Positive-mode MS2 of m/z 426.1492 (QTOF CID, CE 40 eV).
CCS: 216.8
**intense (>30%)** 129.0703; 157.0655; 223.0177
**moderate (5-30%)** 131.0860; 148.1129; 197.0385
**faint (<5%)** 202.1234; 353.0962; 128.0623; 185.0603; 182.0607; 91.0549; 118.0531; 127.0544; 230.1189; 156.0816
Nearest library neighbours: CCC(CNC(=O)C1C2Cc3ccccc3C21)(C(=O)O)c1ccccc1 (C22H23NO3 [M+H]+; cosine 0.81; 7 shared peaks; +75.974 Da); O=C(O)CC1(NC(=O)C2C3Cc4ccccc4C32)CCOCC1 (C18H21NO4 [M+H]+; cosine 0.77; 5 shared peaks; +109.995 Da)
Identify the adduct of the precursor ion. [M+H]+
State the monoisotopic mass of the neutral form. 425.1409
Possible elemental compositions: C14H22ClF6N5O (+0.5 ppm), C13H24ClN7O7 (-1.5 ppm), C22H23N3O4S (+2.3 ppm), C16H26Cl2FN5O3 (+5.3 ppm), C18H33ClNO2PS2 (+9.5 ppm); 190 CHNOPSFCl formulas within 10 ppm
What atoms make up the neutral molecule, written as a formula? C22H23N3O4S
Exercise: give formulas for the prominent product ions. 157.0655 C11H9O+, 131.0860 C10H11+, 129.0703 C10H9+
Assign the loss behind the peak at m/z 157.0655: C11H15N3O3S
Please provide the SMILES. CCN1C(=O)CC(c2nc(-c3ccc(S(C)(=O)=O)cc3)no2)C1c1cccc(C)c1
